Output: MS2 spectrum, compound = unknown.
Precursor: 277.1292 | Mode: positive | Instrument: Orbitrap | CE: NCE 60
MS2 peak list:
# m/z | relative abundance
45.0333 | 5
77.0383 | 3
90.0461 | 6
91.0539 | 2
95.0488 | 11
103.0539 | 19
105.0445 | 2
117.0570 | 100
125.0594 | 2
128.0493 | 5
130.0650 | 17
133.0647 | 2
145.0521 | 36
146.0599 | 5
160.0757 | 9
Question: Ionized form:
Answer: [M+H]+
Question: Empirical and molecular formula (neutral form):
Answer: C13H16N4O3
Question: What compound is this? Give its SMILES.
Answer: COCC(=O)NCc1cn(-c2cccc(OC)c2)nn1
